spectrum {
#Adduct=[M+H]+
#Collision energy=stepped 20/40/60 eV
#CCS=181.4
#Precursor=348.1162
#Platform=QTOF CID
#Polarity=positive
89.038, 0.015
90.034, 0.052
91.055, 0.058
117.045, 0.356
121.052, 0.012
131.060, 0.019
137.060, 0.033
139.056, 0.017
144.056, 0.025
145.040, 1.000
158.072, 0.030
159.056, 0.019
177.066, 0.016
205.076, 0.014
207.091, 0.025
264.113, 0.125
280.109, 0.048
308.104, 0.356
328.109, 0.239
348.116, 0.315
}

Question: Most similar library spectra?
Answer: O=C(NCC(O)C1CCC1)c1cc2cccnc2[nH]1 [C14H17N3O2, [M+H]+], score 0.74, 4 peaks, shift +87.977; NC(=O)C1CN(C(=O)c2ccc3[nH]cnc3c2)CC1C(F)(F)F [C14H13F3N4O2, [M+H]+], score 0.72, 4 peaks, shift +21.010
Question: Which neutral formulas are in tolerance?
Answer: C17H15F2N3O3 (+2.2 ppm), C25H14FN (-6.1 ppm), C16H23ClFNO2S (-9.5 ppm); 80 CHNOPSFCl formulas within 10 ppm
Question: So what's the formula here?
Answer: C17H15F2N3O3
Question: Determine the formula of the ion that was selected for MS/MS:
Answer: C17H16F2N3O3+
Question: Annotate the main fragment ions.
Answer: 328.109 C17H15FN3O3+; 308.104 C17H14N3O3+; 264.113 C16H14N3O+; 145.040 C8H5N2O+; 117.045 C7H5N2+
Question: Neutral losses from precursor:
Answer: FH (hydrogen fluoride) to 328.109
Question: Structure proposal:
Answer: COc1cc(CNC(=O)c2ccc3[nH]cnc3c2)ccc1OC(F)F
